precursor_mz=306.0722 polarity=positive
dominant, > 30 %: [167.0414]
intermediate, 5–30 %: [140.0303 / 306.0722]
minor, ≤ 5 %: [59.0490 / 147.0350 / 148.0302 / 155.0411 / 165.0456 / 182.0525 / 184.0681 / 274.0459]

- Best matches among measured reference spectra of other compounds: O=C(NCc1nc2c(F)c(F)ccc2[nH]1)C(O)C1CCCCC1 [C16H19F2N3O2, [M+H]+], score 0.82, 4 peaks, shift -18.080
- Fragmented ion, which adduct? [M+H]+
- Exact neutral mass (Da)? 305.0646
- Neutral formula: C11H13F2N3O3S
- State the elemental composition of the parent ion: C11H14F2N3O3S+
- Elucidated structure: COCCS(=O)(=O)NCc1nc2c(F)c(F)ccc2[nH]1
- Instrument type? Orbitrap ID-X
- CE: merged NCE 20/30/60
